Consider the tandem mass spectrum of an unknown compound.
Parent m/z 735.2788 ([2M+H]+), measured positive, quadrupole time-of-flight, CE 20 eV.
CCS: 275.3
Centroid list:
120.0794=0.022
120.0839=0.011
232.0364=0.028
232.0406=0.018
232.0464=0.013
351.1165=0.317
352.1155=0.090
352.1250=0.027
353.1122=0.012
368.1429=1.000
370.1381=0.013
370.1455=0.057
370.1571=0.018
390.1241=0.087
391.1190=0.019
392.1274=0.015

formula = C20H21N3O2S
smiles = Cc1sc(=O)n(CC(=O)N(C)c2ccc(CN)cc2)c1-c1ccccc1
